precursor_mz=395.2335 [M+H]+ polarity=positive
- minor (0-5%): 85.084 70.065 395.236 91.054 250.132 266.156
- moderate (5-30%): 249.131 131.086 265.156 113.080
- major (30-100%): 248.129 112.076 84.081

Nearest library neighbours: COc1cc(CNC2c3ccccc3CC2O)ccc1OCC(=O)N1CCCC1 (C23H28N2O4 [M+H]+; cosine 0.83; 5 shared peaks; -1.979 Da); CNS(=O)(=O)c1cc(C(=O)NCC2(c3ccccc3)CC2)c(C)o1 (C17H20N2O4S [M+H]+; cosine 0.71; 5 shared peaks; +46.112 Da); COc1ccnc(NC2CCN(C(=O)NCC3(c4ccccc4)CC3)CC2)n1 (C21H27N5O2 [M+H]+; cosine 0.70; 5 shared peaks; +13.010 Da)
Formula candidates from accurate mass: C24H30N2O3 (+1.5 ppm), C20H26N8O (+8.3 ppm), C16H31FN4O6 (+8.8 ppm); 55 CHNOPSFCl formulas within 10 ppm
Give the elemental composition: C24H30N2O3
Top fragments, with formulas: 248.129 C14H18NO3+; 112.076 C6H10NO+; 84.081 C5H10N+
Neutral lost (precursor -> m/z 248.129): C10H13N
Structure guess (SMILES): O(C)c1cc(CNC2CCCc3ccccc32)ccc1OCC(=O)N1CCCC1
Which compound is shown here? 2-(2-methoxy-4-{[(1,2,3,4-tetrahydronaphthalen-1-yl)amino]methyl}phenoxy)-1-(pyrrolidin-1-yl)ethan-1-one
MS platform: Bruker timsTOF Pro 2
Which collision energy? stepped 20/40/60 eV
CCS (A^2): 154.8
